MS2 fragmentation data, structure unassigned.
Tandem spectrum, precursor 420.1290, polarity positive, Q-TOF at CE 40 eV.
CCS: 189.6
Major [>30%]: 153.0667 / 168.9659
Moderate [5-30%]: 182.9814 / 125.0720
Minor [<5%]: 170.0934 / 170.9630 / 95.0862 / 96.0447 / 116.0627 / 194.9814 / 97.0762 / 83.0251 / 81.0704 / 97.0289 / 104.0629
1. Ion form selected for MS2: [M+H]+
2. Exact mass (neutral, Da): 419.1208
3. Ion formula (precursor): C20H27BrN3O2+
4. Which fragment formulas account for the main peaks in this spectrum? 182.9814 C8H8Br+, 170.0934 C7H12N3O2+, 168.9659 C7H6Br+, 153.0667 C7H9N2O2+, 125.0720 C6H9N2O+
5. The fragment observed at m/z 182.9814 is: C8H8Br+
6. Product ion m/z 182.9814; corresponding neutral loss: C12H19N3O2
7. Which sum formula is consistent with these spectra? C20H26BrN3O2
8. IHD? 9
9. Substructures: amide, benzene ring, aryl bromide
10. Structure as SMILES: Cc1noc(CCCC(=O)NC2(Cc3ccc(Br)cc3)CCCCC2)n1
